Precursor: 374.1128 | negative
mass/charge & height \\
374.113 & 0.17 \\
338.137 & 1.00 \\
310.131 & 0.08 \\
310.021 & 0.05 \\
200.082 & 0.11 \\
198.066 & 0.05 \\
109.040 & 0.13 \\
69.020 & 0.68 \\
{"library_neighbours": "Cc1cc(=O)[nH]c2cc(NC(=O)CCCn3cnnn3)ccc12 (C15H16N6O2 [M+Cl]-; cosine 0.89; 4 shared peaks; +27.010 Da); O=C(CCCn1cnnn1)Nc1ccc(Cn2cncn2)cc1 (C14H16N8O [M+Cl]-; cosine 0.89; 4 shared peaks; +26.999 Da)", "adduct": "[M+Cl]-", "formula": "C16H17N7O2", "fragments": "338.137 C16H16N7O2-; 200.082 C11H10N3O-; 198.066 C11H8N3O-; 109.040 C5H5N2O-; 69.020 CHN4-", "smiles": "c1c(NC(=O)CCCn2cnnn2)cccc1C(=O)c1nccn1C", "instrument": "Orbitrap ID-X", "collision_energy": "stepped or merged NCE 15/20/60"}
